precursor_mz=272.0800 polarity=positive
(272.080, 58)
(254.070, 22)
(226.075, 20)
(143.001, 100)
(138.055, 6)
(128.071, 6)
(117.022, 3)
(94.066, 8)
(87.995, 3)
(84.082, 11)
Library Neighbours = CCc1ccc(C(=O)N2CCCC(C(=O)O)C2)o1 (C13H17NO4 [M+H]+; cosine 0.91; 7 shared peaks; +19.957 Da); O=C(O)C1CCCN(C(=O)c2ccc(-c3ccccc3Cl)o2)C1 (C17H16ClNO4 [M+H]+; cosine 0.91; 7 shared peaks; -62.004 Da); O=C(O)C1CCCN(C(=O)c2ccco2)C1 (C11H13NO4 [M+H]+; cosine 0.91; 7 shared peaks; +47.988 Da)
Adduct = [M+H]+
Formula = C11H14ClN3O3
Precursor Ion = C11H15ClN3O3+
Fragments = 254.070 C11H13ClN3O2+; 226.075 C10H13ClN3O+; 143.001 C5H4ClN2O+; 138.055 C7H8NO2+; 128.071 C6H10NO2+; 94.066 C6H8N+; 84.082 C5H10N+
Diagnostic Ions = 84.082 = tetrahydropyridinium (piperidine type)
Smiles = Cn1ncc(Cl)c1C(=O)N1CCCC(C(=O)O)C1
Name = 1-(4-chloro-1-methyl-1H-pyrazole-5-carbonyl)piperidine-3-carboxylic acid
Instrument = Bruker timsTOF Pro 2
Collision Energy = 20/40/60 eV combined
Ccs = 153.4
